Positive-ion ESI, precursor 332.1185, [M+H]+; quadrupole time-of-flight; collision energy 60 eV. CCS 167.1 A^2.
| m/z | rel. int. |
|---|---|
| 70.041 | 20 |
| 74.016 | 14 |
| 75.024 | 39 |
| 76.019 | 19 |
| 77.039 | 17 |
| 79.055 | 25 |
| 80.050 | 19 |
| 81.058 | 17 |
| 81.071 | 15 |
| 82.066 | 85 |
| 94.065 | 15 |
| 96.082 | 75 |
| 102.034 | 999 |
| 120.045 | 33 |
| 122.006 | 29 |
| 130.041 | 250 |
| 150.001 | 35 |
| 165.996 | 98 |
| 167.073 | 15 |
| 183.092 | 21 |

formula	C15H17N5O2S
smiles	N#Cc1ccccc1S(=O)(=O)N1CCCC(Cn2cncn2)C1
